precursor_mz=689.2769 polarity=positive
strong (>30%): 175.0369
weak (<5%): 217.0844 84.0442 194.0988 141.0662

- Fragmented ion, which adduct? [2M+H]+
- Theoretical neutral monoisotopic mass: 344.1348
- Neutral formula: C16H19F3N2O3
- Looking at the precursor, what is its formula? C32H39F6N4O6+
- Assign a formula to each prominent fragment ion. 175.0369 C8H6F3O+
- Output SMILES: CC(C)Oc1ccc(CNC(=O)C2CCC(=O)N2)c(C(F)(F)F)c1
- Which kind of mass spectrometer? Bruker timsTOF Pro 2
- Collision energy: 60 eV
- CCS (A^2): 248.2
